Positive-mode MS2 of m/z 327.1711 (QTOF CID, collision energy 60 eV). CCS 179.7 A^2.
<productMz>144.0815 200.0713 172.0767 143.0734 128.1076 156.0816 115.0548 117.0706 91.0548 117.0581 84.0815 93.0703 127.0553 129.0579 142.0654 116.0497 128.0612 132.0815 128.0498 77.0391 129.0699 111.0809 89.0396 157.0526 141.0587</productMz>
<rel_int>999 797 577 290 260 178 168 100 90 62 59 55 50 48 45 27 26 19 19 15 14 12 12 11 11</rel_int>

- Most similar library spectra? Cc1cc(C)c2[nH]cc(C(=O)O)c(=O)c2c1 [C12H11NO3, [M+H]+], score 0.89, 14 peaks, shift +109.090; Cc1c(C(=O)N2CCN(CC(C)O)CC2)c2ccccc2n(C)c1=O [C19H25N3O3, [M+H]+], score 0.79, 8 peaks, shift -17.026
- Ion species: [M+NH4]+
- What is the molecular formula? C19H19NO3
- Peak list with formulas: 200.0713 C12H10NO2+; 172.0767 C11H10NO+; 156.0816 C11H10N+; 144.0815 C10H10N+; 143.0734 C10H9N+; 117.0706 C9H9+; 115.0548 C9H7+; 91.0548 C7H7+
- Identify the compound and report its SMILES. Cc1cccc(NC(=O)CC2(C(=O)O)Cc3ccccc3C2)c1
